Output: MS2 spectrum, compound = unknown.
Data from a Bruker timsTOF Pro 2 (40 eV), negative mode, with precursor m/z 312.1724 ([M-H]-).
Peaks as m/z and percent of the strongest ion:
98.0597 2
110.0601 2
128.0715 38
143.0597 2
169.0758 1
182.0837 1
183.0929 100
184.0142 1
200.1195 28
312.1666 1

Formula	C18H23N3O2
Smiles	CCC(NC(=O)CC1CCCO1)c1nc(-c2ccccc2)c[nH]1
